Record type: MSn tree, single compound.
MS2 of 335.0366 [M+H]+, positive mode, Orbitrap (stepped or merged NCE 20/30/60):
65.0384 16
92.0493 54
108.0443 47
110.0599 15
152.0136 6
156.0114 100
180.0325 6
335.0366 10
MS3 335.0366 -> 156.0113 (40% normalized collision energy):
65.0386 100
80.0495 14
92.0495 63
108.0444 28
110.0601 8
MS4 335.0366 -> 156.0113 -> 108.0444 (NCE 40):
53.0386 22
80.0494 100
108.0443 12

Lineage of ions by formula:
C14H12ClN4O2S+ -(C8H6ClN3)-> C6H6NO2S+ -(OS)-> C6H6NO+
1. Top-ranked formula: C14H11ClN4O2S
2. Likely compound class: Benzenoids > Benzene and substituted derivatives > Benzenesulfonamides
3. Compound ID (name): Chlorsulfaquinoxaline
4. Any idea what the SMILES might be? c1cc(N)ccc1S(=O)(=O)Nc1cnc2c(Cl)cccc2n1
